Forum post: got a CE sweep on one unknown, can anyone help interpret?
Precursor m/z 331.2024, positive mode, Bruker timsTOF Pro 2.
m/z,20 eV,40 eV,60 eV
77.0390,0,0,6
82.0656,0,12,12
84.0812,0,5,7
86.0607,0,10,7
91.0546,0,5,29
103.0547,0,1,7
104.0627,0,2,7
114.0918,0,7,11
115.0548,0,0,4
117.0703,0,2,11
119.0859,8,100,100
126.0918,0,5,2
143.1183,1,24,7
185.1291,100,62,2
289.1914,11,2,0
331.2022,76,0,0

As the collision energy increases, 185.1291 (C9H17N2O2+) gives way to 119.0859 (C9H11+) as the dominant ion.
Which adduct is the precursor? [M+H]+. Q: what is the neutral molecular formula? C19H26N2O3. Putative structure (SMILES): CC(=O)N1CCOC2CCN(C(=O)Cc3c(C)cccc3C)CC21. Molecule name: 1-{4-acetyl-octahydro-2H-pyrido[4,3-b][1,4]oxazin-6-yl}-2-(2,6-dimethylphenyl)ethan-1-one.
